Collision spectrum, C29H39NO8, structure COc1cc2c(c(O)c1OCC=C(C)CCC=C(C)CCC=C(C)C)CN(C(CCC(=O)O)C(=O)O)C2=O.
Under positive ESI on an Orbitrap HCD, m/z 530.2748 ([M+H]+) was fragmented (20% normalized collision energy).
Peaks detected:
234.077 3
262.070 4
280.082 100
308.077 41
326.087 71
